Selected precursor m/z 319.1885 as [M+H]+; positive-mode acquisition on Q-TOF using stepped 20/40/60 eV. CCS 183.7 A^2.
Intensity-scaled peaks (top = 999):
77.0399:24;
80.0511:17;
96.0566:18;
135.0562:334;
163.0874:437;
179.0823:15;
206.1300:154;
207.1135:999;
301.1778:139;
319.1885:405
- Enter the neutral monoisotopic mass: 318.1804
- Ion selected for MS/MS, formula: C15H23N6O2+
- For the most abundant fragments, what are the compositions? 301.1778 C15H21N6O+; 207.1135 C11H15N2O2+; 206.1300 C11H16N3O+; 163.0874 C9H11N2O+; 135.0562 C7H7N2O+
- State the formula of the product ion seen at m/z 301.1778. C15H21N6O+
- From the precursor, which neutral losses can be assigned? H2O (water) to 301.1778
- What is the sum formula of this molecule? C15H22N6O2
- Determine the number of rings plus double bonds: 8
- Predicted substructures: amide; pyrazole
- Please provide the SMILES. CCn1nc(C(=O)NCc2nc(C)n[nH]2)c2c1C(C)OC(C)C2
